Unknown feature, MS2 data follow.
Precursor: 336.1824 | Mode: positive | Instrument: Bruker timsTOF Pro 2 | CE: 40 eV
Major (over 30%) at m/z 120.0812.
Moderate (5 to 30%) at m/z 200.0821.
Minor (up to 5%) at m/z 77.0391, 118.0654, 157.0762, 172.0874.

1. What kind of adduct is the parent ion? [M+H]+
2. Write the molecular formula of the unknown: C19H21N5O
3. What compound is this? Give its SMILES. Cc1cnccc1CCNC(=O)Nc1cnn(-c2ccccc2)c1C
4. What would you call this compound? 3-(5-methyl-1-phenyl-1H-pyrazol-4-yl)-1-[2-(3-methylpyridin-4-yl)ethyl]urea
